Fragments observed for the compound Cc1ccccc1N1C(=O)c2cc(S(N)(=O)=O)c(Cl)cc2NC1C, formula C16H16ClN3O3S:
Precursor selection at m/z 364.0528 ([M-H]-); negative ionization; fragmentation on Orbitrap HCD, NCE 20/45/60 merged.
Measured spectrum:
364.0513 100 C16H15ClN3O3S-
256.9784 20 C9H6ClN2O3S-
77.9652 16 NO2S-
230.9994 11 C8H8ClN2O2S-
152.0271 8 C8H7ClN-
126.0114 4 C6H5ClN-
176.9982 4
178.0061 4
131.0613 3 C8H7N2-
116.0503 2 C8H6N-
79.9808 2 H2NO2S-
